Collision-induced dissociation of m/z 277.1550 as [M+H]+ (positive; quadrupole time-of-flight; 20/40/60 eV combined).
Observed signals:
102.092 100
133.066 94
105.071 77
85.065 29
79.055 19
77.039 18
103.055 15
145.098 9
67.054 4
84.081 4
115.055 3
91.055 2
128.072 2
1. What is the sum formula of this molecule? C15H20N2O3
2. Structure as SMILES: O=C(NCC1CCCO1)NC1CCOc2ccccc21
